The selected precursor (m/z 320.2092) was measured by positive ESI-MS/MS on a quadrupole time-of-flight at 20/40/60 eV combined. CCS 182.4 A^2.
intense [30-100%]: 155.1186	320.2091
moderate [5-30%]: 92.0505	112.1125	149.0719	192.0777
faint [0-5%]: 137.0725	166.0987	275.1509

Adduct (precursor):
[M+H]+
Provide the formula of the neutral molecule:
C16H25N5O2
Annotated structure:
CN(C)C1CCC(NC(=O)N2CCc3c(ncn(C)c3=O)C2)C1
